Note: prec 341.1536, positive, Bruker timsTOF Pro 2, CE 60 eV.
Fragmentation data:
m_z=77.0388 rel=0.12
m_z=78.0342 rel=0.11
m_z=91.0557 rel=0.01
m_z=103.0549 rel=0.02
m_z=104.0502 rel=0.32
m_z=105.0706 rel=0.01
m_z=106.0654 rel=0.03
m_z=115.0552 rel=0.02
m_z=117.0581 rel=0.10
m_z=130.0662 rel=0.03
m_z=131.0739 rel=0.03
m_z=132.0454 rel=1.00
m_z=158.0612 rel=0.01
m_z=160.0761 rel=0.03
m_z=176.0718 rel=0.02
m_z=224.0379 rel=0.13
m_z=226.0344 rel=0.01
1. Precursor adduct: [M+H]+
2. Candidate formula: C16H24N2O4S
3. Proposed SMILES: CC(C)CC(CO)NC(=O)c1ccc(N2CCCS2(=O)=O)cc1
